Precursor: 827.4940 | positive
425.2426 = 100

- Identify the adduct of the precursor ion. [2M+Na]+
- What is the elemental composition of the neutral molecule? C23H34N2O4
- Proposed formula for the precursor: C46H68N4NaO8+
- Instrument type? Bruker timsTOF Pro 2
- Energy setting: 20 eV
- Collision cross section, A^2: 284.5
